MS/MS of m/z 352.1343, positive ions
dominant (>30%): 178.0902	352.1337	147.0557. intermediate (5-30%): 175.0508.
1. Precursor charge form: [M+H]+
2. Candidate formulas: C13H20ClF2N5O2 (-1.0 ppm), C16H27ClFNS2 (+3.6 ppm), C16H21N3O4S (+5.0 ppm), C14H23FNO6P (+6.6 ppm), C9H15F6N7O (+8.0 ppm); 74 CHNOPSFCl formulas within 10 ppm
3. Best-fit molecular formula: C16H21N3O4S
4. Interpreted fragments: 178.0902 C7H16NO2S+, 175.0508 C9H7N2O2+, 147.0557 C8H7N2O+
5. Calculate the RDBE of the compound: 8
6. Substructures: amide, sulfone, benzene ring, piperidine, imidazole
7. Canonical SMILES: CS(=O)(=O)CC1CCN(C(=O)Cn2c(=O)[nH]c3ccccc32)CC1
8. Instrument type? Bruker timsTOF Pro 2
9. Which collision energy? 20 eV
10. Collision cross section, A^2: 177.6
